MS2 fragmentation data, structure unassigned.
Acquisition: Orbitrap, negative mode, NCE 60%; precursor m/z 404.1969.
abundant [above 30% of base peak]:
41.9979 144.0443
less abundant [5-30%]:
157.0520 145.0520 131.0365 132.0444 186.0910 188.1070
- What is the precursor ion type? [M-H]-
- Chemical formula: C24H27N3O3
- Structural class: Carboxylic acids and derivatives
- Compound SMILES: C1(=O)c2ccccc2CN1C(C(=O)NCCc1c[nH]c2ccc(OC)cc12)C(C)C
- Exam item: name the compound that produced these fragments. EiM08-27874
